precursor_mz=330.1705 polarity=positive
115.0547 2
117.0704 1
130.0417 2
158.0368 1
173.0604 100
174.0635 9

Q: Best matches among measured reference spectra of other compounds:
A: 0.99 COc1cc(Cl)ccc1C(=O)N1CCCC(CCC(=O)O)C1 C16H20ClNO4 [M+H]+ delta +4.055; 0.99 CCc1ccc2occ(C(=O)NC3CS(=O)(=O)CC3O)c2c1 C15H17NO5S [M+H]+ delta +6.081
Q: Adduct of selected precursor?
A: [M+H]+
Q: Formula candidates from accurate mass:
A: C19H23NO4 (+1.6 ppm), C12H20F5N5 (-2.0 ppm), C9H25Cl2N9 (+6.8 ppm); 36 CHNOPSFCl formulas within 10 ppm
Q: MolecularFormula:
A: C19H23NO4
Q: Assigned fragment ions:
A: 173.0604 C11H9O2+
Q: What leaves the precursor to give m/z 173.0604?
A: C8H15NO2
Q: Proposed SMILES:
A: CCc1ccc2occ(C(=O)N3CCC(CC(=O)OC)CC3)c2c1
Q: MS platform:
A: Bruker timsTOF Pro 2
Q: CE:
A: 40 eV
Q: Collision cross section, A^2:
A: 183.7
